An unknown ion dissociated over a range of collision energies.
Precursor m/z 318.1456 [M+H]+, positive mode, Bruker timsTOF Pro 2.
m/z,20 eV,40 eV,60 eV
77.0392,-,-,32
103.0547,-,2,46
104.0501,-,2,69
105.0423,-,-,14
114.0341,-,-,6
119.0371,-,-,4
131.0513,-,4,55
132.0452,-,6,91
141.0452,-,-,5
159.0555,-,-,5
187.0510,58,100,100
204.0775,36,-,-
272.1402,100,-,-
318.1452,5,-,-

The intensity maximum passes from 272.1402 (C15H18N3O2+) at low energy to 187.0510 (C10H7N2O2+) at high energy.
1. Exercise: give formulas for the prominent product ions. 272.1402 C15H18N3O2+, 204.0775 C10H10N3O2+, 187.0510 C10H7N2O2+, 104.0501 C7H6N+, 77.0392 C6H5+
2. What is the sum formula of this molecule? C16H19N3O4
3. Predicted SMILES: CCC(C)C(NC(=O)c1cc(-c2ccccc2O)[nH]n1)C(=O)O
